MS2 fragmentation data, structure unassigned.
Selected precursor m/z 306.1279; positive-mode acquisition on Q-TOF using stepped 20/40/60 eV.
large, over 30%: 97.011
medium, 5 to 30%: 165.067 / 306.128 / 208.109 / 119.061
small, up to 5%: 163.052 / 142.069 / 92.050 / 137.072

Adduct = [M+H]+
Formula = C15H19N3O2S
Smiles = CCN(Cc1cccs1)C(=O)c1c[nH]nc1C1CCOC1
